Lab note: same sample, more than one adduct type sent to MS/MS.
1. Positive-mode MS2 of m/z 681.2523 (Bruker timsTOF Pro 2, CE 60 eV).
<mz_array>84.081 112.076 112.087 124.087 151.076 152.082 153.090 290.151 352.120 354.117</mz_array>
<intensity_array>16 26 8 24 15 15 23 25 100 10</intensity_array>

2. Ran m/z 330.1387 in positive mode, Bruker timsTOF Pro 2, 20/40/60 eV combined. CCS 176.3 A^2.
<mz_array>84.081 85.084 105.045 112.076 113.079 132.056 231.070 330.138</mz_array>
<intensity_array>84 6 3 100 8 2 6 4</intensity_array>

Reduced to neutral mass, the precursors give 329.1315 from 681.2523 as [2M+Na]+, 329.1314 from 330.1387 as [M+H]+.
FORMULA: C16H19N5OS
FRAGMENTS: from the [M+H]+ precursor, 231.070 C11H11N4S+, 112.076 C6H10NO+, 84.081 C5H10N+
NAME: 1-({[4-(prop-2-en-1-yl)-5-(pyridin-3-yl)-4H-1,2,4-triazol-3-yl]sulfanyl}methyl)piperidin-2-one
SMILES: C=CCn1c(SCN2CCCCC2=O)nnc1-c1cccnc1
